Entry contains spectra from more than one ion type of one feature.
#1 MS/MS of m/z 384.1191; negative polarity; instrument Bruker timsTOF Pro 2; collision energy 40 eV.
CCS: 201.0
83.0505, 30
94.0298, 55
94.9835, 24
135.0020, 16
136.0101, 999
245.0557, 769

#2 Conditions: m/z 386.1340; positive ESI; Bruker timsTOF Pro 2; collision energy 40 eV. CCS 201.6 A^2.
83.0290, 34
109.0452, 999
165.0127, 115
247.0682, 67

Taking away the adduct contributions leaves 385.1264 from 384.1191 as [M-H]-; 385.1267 from 386.1340 as [M+H]+.
{"formula": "C20H20FN3O2S", "fragments": "from the [M+H]+ precursor, 109.0452 C7H6F+", "smiles": "n1(Cc2ccc(F)cc2)nc(C)c2cc(C(=O)NC3CC34CC(O)C4)sc21", "name": "1-[(4-fluorophenyl)methyl]-N-{5-hydroxyspiro[2.3]hexan-1-yl}-3-methyl-1H-thieno[2,3-c]pyrazole-5-carboxamide"}
